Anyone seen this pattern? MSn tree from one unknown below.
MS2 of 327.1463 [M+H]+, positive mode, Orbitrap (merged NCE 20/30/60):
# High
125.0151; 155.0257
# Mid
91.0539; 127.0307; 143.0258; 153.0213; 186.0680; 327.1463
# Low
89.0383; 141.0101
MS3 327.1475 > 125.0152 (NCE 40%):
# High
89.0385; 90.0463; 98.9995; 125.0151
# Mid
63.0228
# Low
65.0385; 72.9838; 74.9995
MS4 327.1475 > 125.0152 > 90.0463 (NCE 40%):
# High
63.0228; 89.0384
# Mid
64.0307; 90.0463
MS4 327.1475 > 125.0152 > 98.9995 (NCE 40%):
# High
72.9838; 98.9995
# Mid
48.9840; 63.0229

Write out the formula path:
C16H24ClN2O3+ -(C9H18N2O3)-> C7H6Cl+ -(Cl)-> C7H6+
C16H24ClN2O3+ -(C9H18N2O3)-> C7H6Cl+ -(C2H2)-> C5H4Cl+
What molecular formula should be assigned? C16H23ClN2O3. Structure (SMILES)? COc1ccc(Cl)cc1CN(C)C(=O)NC1CCCOCC1.
